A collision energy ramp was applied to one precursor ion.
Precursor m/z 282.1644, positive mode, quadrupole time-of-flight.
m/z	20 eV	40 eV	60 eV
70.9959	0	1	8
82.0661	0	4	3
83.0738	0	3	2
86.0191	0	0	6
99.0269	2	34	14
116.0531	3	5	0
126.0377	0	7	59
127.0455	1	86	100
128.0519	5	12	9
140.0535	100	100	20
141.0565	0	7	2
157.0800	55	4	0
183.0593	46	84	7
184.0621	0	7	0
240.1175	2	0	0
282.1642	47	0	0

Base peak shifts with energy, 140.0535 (C7H10NS+) first, then 127.0455 (C6H9NS+) at the top of the ramp.
ADDUCT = [M+H]+
FRAGMENTS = 183.0593 C8H11N2OS+; 157.0800 C7H13N2S+; 140.0535 C7H10NS+; 127.0455 C6H9NS+; 126.0377 C6H8NS+
FORMULA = C14H23N3OS
SMILES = C=CCC(CC)NC(=O)NCCc1sc(C)nc1C
